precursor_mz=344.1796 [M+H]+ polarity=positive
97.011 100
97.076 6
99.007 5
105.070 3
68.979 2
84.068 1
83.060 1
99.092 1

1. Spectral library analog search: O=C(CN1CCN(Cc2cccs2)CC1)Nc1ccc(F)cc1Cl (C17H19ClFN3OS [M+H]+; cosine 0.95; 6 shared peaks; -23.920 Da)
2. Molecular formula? C19H25N3OS
3. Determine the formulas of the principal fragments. 97.076 C5H9N2+, 97.011 C5H5S+
4. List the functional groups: amide; tertiary amine; benzene ring; piperazine; thiophene
5. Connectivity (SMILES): Cc1ccc(CNC(=O)CN2CCN(Cc3cccs3)CC2)cc1
6. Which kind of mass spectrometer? Bruker timsTOF Pro 2
7. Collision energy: 60 eV
8. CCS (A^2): 186.2
